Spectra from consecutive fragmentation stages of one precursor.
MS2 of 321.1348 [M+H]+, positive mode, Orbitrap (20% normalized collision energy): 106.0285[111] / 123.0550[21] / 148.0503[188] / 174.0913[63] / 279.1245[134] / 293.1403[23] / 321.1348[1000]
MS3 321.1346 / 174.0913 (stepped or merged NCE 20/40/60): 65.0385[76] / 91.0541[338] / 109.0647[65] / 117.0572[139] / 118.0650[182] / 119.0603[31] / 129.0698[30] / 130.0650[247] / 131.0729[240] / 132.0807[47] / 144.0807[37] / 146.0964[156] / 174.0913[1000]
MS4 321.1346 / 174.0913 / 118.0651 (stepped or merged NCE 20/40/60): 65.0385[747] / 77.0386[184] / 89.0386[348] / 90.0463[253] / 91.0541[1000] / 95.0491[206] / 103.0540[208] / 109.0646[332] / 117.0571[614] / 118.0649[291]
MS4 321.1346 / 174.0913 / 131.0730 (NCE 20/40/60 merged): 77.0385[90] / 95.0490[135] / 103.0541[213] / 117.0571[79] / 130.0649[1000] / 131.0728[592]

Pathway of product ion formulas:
C18H17N4O2+, minus C7H5N3O gives C11H12NO+, minus C3H4O gives C8H8N+
C18H17N4O2+, minus C7H5N3O gives C11H12NO+, minus C2H3O gives C9H9N+
- Give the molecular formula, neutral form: C18H16N4O2
- Canonical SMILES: c1cc(-c2nc(C3CC(=O)N(c4cccc(C)c4)C3)no2)ccn1
